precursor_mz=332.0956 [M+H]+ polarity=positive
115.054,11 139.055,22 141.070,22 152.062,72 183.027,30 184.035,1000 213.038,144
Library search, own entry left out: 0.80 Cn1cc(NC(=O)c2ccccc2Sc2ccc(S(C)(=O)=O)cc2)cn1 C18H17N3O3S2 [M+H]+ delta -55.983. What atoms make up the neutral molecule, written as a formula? C17H17NO4S. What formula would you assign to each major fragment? 213.038 C13H9OS+; 184.035 C12H8S+. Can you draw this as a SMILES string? CC(O)(CNC(=O)c1ccccc1Sc1ccccc1)C(=O)O. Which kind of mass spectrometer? Bruker timsTOF Pro 2. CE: 60 eV. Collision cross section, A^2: 172.0.
